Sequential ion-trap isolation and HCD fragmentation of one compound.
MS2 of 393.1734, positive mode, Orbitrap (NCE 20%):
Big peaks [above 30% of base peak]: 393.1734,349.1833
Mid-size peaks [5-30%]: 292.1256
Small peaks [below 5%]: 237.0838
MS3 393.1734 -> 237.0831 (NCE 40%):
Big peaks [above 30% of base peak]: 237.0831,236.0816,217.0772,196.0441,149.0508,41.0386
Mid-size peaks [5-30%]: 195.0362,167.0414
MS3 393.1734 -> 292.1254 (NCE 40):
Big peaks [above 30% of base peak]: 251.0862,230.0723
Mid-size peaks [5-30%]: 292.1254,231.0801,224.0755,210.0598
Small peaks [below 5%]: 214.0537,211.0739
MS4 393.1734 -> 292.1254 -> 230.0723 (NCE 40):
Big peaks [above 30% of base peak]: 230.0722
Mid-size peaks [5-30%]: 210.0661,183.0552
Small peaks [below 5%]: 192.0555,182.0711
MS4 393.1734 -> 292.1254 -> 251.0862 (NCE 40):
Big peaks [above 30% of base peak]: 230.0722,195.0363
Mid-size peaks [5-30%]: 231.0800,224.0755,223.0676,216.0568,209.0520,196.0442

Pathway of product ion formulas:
C19H23F2N4O3+ -(C7H12N2O2)-> C12H11F2N2O+
C19H23F2N4O3+ -(C4H7NO2)-> C15H16F2N3O+ -(C3H7F)-> C12H9FN3O+
C19H23F2N4O3+ -(C4H7NO2)-> C15H16F2N3O+ -(C3H5)-> C12H11F2N3O+
{"adduct": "[M+H]+", "formula": "C19H22F2N4O3", "class": "Quinolines and derivatives / Quinoline carboxylic acids", "smiles": "CC1CN(c2c(F)c(N)c3c(=O)c(C(=O)O)cn(C4CC4)c3c2F)CC(C)N1", "name": "sparfloxacin"}
